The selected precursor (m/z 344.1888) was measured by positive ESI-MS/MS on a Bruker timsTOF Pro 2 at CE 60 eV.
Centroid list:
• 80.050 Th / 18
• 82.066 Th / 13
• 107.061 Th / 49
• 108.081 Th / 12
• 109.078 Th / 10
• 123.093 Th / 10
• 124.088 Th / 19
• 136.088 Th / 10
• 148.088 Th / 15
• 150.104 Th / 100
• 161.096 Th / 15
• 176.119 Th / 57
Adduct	[M+H]+
Precursor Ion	C18H23FN5O+
Fragments	82.066 C5H8N+, 80.050 C5H6N+
Formula	C18H22FN5O
Smiles	Cc1cnc(N2CCN(CC(=O)Nc3ccc(F)cc3)CC2)nc1C
Name	2-[4-(4,5-dimethylpyrimidin-2-yl)piperazin-1-yl]-N-(4-fluorophenyl)acetamide
